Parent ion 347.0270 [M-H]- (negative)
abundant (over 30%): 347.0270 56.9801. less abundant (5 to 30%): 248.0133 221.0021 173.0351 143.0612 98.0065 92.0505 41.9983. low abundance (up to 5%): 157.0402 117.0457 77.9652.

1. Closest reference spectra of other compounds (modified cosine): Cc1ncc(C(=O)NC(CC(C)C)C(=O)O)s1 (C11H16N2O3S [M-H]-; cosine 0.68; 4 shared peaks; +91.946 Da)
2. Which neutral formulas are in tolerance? C10H8F3N6O3P (-1.4 ppm), C14H7ClF2N6O (+1.4 ppm), C14H12N4O3S2 (-2.3 ppm), C8H17ClN4O5S2 (+4.0 ppm), C10H14F2O9S (+4.6 ppm); 68 CHNOPSFCl formulas within 5 ppm
3. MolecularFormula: C14H12N4O3S2
4. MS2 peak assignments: 248.0133 C10H6N3O3S-; 143.0612 C9H7N2-; 98.0065 C4H4NS-; 77.9652 NO2S-; 41.9983 CNO-
5. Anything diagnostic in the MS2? 41.9983 = cyanate
6. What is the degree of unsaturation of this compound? 11
7. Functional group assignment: amide, sulfonamide, benzene ring, pyrazole, thiazole
8. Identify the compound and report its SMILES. Cc1ncc(C(=O)NS(=O)(=O)c2cnn(-c3ccccc3)c2)s1
9. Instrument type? Orbitrap ID-X, MSn scans merged into one pseudo-MS2
10. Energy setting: stepped or merged NCE 20/40/45/60
